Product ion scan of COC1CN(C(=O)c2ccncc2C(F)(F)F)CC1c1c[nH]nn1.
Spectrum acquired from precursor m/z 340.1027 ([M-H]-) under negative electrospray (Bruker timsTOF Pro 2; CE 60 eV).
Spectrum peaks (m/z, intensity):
HIGH (>30%): m/z 146.023 [C6H3F3N-]
MID (5-30%): m/z 126.016 [C6H2F2N-]
LOW (<5%): m/z 99.005 94.043 118.041 [C6H4N3-] 106.009 [C6HFN-] 192.056
